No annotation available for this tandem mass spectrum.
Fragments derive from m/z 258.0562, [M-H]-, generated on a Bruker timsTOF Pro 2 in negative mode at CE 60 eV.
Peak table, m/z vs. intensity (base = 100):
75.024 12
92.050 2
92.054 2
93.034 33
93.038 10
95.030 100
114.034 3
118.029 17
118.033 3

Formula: C14H10FNO3
Name: 4-(4-fluorobenzamido)benzoic acid
Smiles: O=C(O)c1ccc(NC(=O)c2ccc(F)cc2)cc1
